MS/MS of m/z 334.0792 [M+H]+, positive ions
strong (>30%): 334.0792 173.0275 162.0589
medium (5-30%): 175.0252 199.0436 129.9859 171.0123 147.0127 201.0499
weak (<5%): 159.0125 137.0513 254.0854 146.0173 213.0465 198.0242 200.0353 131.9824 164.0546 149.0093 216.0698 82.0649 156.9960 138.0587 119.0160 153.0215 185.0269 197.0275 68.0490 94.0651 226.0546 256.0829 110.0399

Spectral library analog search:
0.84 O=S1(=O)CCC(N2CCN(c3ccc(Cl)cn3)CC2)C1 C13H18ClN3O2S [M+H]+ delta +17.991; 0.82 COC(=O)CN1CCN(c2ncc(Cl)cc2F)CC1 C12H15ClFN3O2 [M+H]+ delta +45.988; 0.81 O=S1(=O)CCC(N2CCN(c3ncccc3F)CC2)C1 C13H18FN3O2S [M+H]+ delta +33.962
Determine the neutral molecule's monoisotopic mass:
333.0714
Which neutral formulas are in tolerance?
C11H11ClF3N7 (+0.8 ppm), C13H17ClFN3O2S (+1.6 ppm), C18H14ClF2NO (-3.8 ppm), C10H15ClF3N3O4 (+4.8 ppm), C16H16ClN3OS (+5.0 ppm); 79 CHNOPSFCl formulas within 10 ppm
Proposed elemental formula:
C13H17ClFN3O2S
MS2 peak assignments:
199.0436 C9H9ClFN2+, 173.0275 C7H7ClFN2+, 162.0589 C6H12NO2S+
Molecular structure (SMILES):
O=S1(=O)CCC(N2CCN(c3ncc(Cl)cc3F)CC2)C1
What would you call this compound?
3-[4-(5-chloro-3-fluoropyridin-2-yl)piperazin-1-yl]-1lambda6-thiolane-1,1-dione
Which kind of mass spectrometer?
Bruker timsTOF Pro 2
Energy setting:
20/40/60 eV combined
Collision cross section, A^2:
173.9
